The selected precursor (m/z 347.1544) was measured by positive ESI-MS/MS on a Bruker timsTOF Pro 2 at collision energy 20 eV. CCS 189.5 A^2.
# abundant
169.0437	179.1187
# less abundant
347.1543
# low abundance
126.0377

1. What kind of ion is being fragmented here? [M+H]+
2. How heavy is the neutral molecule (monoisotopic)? 346.1463
3. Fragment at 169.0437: C7H9N2OS+
4. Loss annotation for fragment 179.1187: C7H8N2OS
5. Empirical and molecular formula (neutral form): C17H22N4O2S
6. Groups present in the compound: phenol; aniline nitrogen; urea; benzene ring; piperazine; thiazole
7. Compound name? 4-(2-hydroxyphenyl)-N-[2-(5-methyl-1,3-thiazol-2-yl)ethyl]piperazine-1-carboxamide
8. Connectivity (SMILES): Cc1cnc(CCNC(=O)N2CCN(c3ccccc3O)CC2)s1
